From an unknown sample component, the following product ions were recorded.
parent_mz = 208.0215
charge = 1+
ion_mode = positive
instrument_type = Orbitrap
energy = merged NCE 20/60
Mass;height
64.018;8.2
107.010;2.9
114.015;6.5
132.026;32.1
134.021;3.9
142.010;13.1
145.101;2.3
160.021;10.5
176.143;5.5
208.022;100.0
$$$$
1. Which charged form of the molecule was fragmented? [M+H]+
2. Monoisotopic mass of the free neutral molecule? 207.0143
3. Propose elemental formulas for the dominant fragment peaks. 160.021 C6H4F2NO2+; 142.010 C6H2F2NO+; 134.021 C5H3F3N+; 114.015 C5H2F2N+; 64.018 C4H2N+
4. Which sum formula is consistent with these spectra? C7H4F3NO3
5. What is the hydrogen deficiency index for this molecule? 5
6. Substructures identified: carboxylic acid, pyridine, trifluoromethyl
7. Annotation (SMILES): O=C(O)c1ccc(C(F)(F)F)[nH]c1=O
